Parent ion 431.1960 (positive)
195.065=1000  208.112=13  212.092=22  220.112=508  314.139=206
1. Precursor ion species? [M+H]+
2. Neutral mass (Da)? 430.1893
3. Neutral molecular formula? C26H26N2O4
4. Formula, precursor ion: C26H27N2O4+
5. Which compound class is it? Organoheterocyclic compounds > Indoles and derivatives
6. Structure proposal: [nH]1cc(C(CNC(=O)c2cc(OC)c(OC)c(OC)c2)c2ccccc2)c2ccccc12
7. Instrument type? Orbitrap ID-X
8. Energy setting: NCE 20
